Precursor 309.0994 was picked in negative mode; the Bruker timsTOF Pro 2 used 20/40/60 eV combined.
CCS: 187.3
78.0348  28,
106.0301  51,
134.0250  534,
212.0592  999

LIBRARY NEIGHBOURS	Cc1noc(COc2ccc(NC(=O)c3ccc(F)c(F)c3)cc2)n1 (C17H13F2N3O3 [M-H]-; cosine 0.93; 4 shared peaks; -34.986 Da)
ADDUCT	[M-H]-
CANDIDATE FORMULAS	C16H14N4O3 (+0.3 ppm), C12H19FO8 (+0.9 ppm), C13H15FN4O4 (-3.4 ppm); 46 CHNOPSFCl formulas within 10 ppm
FORMULA	C16H14N4O3
FRAGMENTS	212.0592 C12H8N2O2-, 134.0250 C7H4NO2-, 106.0301 C6H4NO-
SMILES	Cc1nnc(COc2ccc(NC(=O)c3ccncc3)cc2)o1
